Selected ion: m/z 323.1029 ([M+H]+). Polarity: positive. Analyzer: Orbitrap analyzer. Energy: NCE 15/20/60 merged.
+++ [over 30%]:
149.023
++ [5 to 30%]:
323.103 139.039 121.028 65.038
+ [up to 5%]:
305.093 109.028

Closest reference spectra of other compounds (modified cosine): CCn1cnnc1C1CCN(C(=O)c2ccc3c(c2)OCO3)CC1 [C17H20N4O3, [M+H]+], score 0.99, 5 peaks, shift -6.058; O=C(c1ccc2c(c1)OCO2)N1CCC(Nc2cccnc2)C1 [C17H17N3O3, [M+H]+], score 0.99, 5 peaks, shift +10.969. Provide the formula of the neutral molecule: C18H14N2O4. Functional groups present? amide, benzene ring. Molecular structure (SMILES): c12cc(C(=O)NCc3cc(-c4ccccc4)on3)ccc1OCO2.
